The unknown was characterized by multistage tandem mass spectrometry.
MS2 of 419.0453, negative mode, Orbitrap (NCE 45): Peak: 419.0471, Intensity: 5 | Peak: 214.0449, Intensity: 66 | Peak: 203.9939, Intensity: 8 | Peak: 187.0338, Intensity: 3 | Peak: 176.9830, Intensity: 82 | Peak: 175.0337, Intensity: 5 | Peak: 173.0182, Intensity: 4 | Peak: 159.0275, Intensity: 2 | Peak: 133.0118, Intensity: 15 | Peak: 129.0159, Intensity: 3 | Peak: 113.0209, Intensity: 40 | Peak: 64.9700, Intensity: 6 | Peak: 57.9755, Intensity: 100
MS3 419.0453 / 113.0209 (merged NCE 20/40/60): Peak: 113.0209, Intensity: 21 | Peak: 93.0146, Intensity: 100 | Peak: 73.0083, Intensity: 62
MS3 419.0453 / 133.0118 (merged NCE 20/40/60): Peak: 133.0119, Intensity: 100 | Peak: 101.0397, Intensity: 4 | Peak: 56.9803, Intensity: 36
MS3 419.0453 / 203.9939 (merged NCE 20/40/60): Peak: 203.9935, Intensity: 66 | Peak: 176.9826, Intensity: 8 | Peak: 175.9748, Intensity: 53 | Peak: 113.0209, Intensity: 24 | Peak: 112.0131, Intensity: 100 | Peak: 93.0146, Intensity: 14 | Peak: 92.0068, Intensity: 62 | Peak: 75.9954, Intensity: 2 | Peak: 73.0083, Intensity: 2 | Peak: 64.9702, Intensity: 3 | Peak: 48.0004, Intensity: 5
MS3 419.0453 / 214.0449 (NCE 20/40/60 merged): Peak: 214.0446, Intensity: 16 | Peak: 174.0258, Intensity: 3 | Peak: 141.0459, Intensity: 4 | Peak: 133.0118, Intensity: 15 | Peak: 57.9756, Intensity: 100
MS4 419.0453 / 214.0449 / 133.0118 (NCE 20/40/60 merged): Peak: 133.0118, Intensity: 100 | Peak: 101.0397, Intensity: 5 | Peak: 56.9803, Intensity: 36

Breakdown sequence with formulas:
C18H13F2N4O2S2-, minus C12H10N4O2S2 gives C6H3F2-
C18H13F2N4O2S2-, minus C11H9N3S gives C7H4F2NO2S-
C18H13F2N4O2S2-, minus C7H5F2NO2S gives C11H8N3S-
Q: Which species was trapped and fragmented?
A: [M-H]-
Q: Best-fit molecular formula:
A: C18H14F2N4O2S2
Q: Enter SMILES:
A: Cc1nn2c(CNS(=O)(=O)c3cc(F)cc(F)c3)c(-c3ccccc3)nc2s1
Q: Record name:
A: 3,5-DIFLUORO-N-({2-METHYL-6-PHENYLIMIDAZO[2,1-B][1,3,4]THIADIAZOL-5-YL}METHYL)BENZENE-1-SULFONAMIDE
